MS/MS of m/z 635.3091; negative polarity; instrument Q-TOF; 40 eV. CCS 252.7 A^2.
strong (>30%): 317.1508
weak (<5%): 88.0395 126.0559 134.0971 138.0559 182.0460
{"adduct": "[2M-H]-", "formula": "C17H22N2O4", "precursor_ion": "C34H43N4O8-", "fragments": "317.1508 C17H21N2O4-; 126.0559 C6H8NO2-; 88.0395 C3H6NO2-", "smiles": "c1(C)cc(C)c(N2CC(C(=O)NC(C)C(=O)O)CC2=O)c(C)c1"}
